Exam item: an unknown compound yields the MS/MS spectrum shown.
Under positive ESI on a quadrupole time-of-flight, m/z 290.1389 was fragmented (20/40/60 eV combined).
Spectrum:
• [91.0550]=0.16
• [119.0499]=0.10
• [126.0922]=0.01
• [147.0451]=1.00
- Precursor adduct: [M+H]+
- what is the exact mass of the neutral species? 289.1314
- Precursor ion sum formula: C16H20NO4+
- Fragmentation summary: 147.0451 C9H7O2+; 119.0499 C8H7O+; 91.0550 C7H7+
- Composition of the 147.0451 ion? C9H7O2+
- Loss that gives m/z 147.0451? C7H13NO2
- Which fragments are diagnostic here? 91.0550 = benzyl/tropylium
- Identify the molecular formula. C16H19NO4
- Rings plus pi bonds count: 8
- Detected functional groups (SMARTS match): carboxylic acid; amide; benzene ring
- Structure, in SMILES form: CC(CN(C(=O)c1ccc2c(c1)CCO2)C1CC1)C(=O)O
